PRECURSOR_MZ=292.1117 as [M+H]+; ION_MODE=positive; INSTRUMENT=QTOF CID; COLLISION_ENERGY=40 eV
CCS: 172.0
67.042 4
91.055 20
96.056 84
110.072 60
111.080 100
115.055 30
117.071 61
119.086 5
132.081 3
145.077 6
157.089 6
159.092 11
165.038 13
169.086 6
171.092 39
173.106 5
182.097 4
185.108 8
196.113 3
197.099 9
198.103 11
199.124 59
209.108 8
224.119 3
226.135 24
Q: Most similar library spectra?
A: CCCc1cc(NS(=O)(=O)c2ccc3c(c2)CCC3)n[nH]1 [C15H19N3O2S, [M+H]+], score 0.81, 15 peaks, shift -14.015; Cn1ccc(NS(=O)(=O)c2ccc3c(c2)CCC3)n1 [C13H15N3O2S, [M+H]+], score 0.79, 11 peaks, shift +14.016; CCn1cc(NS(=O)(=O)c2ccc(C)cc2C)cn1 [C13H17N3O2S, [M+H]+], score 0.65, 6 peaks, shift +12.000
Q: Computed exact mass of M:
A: 291.1041
Q: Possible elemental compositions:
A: C14H17N3O2S (+0.9 ppm), C22H13N (-1.3 ppm), C9H20F3N3S2 (-2.2 ppm), C9H18ClN7S (+3.9 ppm), C11H16ClF2N5 (-6.2 ppm); 35 CHNOPSFCl formulas within 10 ppm
Q: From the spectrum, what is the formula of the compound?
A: C14H17N3O2S
Q: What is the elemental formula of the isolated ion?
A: C14H18N3O2S+
Q: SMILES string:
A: CCc1cc(NS(=O)(=O)c2ccc3c(c2)CCC3)[nH]n1
Q: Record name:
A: N-(3-ethyl-1H-pyrazol-5-yl)-2,3-dihydro-1H-indene-5-sulfonamide
